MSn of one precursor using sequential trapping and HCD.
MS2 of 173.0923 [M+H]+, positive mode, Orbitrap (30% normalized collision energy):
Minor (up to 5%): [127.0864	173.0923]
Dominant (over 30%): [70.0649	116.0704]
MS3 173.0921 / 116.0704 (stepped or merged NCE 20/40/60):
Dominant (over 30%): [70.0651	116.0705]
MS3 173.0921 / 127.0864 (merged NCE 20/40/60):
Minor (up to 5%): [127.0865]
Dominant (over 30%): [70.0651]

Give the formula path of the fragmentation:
C7H13N2O3+, minus C2H3NO gives C5H10NO2+
C7H13N2O3+, minus CH2O2 gives C6H11N2O+
1. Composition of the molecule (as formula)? C7H12N2O3
2. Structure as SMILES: NCC(=O)N1CCCC1C(=O)O
3. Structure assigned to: Glycyl-L-proline
